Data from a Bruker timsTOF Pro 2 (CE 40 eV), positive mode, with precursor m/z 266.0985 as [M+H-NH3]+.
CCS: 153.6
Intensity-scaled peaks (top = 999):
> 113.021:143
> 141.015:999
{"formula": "C14H16F2N2O2", "fragments": "141.015 C7H3F2O+, 113.021 C6H3F2+", "smiles": "NC(=O)C1(NC(=O)c2cc(F)ccc2F)CCCCC1"}
